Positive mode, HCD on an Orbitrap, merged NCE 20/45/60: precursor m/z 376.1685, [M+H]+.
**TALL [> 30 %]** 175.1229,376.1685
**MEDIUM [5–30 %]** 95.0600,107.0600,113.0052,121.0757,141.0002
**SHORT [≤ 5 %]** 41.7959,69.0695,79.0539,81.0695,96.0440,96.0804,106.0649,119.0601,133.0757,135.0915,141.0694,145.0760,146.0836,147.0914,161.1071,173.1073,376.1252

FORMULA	C19H25N3O3S
GROUPS	sulfonamide; benzene ring; pyridine; piperidine
SMILES	O(CC)c1ccccc1S(=O)(=O)NCC1CCN(c2ccccn2)CC1
